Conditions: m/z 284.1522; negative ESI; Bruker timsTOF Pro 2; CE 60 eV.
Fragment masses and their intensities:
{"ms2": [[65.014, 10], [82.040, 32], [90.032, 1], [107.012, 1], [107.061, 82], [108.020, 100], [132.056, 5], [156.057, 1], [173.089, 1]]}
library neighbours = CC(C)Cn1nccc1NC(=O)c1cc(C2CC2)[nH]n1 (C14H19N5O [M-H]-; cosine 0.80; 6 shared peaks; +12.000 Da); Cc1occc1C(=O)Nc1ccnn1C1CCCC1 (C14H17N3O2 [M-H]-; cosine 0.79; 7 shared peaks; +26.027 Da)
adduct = [M-H]-
formula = C15H19N5O
fragments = 132.056 C7H6N3-, 108.020 C4H2N3O-, 107.061 C6H7N2-, 82.040 C3H4N3-, 65.014 C3HN2-
smiles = c1(C(=O)Nc2ccnn2C2CCCC2)cc(C2CC2)[nH]n1
name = N-(1-cyclopentyl-1H-pyrazol-5-yl)-5-cyclopropyl-1H-pyrazole-3-carboxamide
